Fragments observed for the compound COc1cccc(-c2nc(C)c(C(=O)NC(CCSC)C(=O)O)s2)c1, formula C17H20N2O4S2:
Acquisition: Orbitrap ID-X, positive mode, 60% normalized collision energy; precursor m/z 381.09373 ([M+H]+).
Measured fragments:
major (above 30% of base peak) at m/z 232.04286 [C12H10NO2S+] / 204.04793 [C11H10NOS+] / 151.02133 / 134.06015 / 70.99496 [C3H3S+].
moderate (5-30%) at m/z 287.08493 [C15H15N2O2S+] / 206.06372 [C11H12NOS+] / 205.05571 [C11H11NOS+] / 191.04019 [C10H9NOS+] / 163.04533 [C9H9NS+] / 163.02122 / 148.05580 / 130.06520 / 56.04951 [C3H6N+].
minor (below 5%) at m/z 91.05429 [C7H7+].
